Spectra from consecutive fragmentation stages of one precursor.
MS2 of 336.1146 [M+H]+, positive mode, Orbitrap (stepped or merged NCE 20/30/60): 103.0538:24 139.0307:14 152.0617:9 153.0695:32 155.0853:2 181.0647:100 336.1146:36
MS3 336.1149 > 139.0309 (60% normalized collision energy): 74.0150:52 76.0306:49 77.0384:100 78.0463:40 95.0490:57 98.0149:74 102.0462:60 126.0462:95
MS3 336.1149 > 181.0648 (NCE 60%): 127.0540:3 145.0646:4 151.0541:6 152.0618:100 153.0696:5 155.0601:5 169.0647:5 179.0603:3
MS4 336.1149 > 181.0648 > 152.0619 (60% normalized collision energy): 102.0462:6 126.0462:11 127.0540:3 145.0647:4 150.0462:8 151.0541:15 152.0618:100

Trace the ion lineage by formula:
C21H19ClNO+ -(C13H11NO)-> C8H8Cl+
C21H19ClNO+ -(C8H10ClN)-> C13H9O+ -(CHO)-> C12H8+
1. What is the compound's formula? C21H18ClNO
2. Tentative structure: O=C(NCCc1cccc(Cl)c1)c1ccc(-c2ccccc2)cc1
3. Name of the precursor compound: N-[2-(3-chlorophenyl)ethyl]biphenyl-4-carboxamide
